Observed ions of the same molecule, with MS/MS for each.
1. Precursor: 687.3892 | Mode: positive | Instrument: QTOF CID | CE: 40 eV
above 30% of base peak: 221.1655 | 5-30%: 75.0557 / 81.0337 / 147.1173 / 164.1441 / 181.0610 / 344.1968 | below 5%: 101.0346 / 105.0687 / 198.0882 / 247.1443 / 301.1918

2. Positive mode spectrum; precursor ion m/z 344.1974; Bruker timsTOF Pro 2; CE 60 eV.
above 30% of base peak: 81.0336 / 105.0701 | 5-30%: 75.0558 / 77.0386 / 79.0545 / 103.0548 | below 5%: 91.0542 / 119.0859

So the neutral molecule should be 343.1910 from 687.3892 as [2M+H]+; 343.1901 from 344.1974 as [M+H]+.
FORMULA	C19H25N3O3
FRAGMENTS	from the [2M+H]+ precursor, 344.1968 C19H26N3O3+, 221.1655 C13H21N2O+, 181.0610 C8H9N2O3+, 81.0337 C5H5O+, 75.0557 C2H7N2O+
SMILES	Cc1ccccc1CC(C)(C)NC(=O)CNC(=O)NCc1ccco1
